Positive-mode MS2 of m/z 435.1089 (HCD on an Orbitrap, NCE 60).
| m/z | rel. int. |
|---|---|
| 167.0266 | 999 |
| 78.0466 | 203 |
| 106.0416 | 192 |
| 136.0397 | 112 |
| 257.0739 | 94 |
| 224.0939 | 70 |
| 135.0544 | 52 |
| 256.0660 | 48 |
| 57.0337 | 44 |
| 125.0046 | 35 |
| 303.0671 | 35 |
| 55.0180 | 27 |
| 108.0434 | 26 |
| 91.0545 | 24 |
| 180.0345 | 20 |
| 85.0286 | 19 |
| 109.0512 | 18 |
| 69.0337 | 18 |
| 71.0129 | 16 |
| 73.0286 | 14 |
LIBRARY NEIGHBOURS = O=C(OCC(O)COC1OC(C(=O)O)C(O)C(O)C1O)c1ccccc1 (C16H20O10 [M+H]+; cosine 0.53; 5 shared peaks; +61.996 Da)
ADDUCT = [M+H]+
NEUTRAL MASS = 434.1009
CANDIDATE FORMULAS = C17H16ClFN8O3 (-0.4 ppm), C17H18N6O6S (+1.8 ppm), C15H23N4O7PS (-2.0 ppm); 149 CHNOPSFCl formulas within 5 ppm
FORMULA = C17H18N6O6S
FRAGMENTS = 256.0660 C12H10N5S+, 136.0397 C7H6NO2+, 106.0416 C7H6O+, 78.0466 C6H6+, 57.0337 C3H5O+
NAME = NBTGR
SMILES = Nc1nc(SCc2ccc([N+](=O)[O-])cc2)c2ncn(C3OC(CO)C(O)C3O)c2n1
